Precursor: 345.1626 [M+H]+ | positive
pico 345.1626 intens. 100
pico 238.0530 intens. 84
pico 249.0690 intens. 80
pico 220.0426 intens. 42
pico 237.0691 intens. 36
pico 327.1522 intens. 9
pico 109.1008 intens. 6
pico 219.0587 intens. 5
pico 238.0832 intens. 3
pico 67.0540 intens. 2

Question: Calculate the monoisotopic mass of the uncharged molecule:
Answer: 344.1558
Question: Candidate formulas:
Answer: C19H24N2O2S (-1.5 ppm), C10H26FN6O2PS (-1.8 ppm), C12H24N8S2 (-3.5 ppm), C13H29ClN2O4S (+4.8 ppm); 32 CHNOPSFCl formulas within 5 ppm
Question: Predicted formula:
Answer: C19H24N2O2S
Question: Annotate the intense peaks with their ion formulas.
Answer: 327.1522 C19H23N2OS+, 249.0690 C12H13N2O2S+, 237.0691 C11H13N2O2S+, 220.0426 C11H10NO2S+, 109.1008 C8H13+
Question: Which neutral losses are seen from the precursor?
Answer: H2O (water) to 327.1522
Question: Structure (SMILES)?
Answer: Cc1sc2ccn(CC)c(=O)c2c1C(=O)NCCC1=CCCCC1
Question: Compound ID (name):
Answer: N-[2-(CYCLOHEX-1-EN-1-YL)ETHYL]-5-ETHYL-2-METHYL-4-OXO-4H,5H-THIENO[3,2-C]PYRIDINE-3-CARBOXAMIDE
Question: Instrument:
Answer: Orbitrap ID-X
Question: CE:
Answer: NCE 20
